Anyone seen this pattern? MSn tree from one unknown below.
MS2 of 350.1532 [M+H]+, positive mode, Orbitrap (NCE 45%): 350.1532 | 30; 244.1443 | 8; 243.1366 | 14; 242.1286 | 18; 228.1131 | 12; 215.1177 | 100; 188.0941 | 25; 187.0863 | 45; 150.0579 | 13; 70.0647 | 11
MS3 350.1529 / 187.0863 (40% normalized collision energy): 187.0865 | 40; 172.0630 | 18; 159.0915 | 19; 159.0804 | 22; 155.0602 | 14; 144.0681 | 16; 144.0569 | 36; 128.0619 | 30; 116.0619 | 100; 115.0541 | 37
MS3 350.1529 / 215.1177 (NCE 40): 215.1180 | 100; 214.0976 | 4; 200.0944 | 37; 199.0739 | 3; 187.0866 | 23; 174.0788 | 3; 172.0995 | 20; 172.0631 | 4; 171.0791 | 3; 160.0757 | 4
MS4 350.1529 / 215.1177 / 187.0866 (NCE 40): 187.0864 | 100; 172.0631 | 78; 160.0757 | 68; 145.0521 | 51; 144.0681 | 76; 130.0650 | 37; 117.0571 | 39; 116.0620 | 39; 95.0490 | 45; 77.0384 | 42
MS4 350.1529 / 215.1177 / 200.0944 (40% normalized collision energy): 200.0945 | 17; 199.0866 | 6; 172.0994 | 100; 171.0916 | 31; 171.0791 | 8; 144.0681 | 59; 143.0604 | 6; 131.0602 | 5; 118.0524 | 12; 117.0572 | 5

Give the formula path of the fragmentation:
C17H24N3O3S+, minus C6H13NO2S gives C11H11N2O+
C17H24N3O3S+, minus C4H9NO2S gives C13H15N2O+, minus C2H4 gives C11H11N2O+
C17H24N3O3S+, minus C4H9NO2S gives C13H15N2O+, minus CH3 gives C12H12N2O+
Q: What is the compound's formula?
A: C17H23N3O3S
Q: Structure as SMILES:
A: CCCS(=O)(=O)N1CCCn2nc(-c3cccc(OC)c3)cc2C1
Q: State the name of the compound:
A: 2-(3-METHOXYPHENYL)-5-(PROPANE-1-SULFONYL)-4H,5H,6H,7H,8H-PYRAZOLO[1,5-A][1,4]DIAZEPINE
